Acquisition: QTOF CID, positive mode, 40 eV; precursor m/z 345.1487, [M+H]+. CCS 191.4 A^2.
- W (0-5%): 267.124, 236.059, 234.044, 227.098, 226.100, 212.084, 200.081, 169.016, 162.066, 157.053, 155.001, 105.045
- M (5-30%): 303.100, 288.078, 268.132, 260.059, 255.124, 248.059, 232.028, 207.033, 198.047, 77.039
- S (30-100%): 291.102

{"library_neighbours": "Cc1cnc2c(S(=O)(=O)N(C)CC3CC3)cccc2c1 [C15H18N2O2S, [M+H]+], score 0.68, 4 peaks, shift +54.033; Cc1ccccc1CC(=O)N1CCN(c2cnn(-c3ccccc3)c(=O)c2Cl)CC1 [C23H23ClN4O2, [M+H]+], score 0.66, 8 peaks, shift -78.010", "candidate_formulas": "C15H21F5O3 (+1.0 ppm), C18H21ClN4O (+3.0 ppm), C13H26FO7P (+4.1 ppm), C19H16N6O (+8.3 ppm); 70 CHNOPSFCl formulas within 10 ppm", "formula": "C18H21ClN4O", "smiles": "O=c1c(Cl)c(N2CCN(CC3CC3)CC2)cnn1-c1ccccc1"}
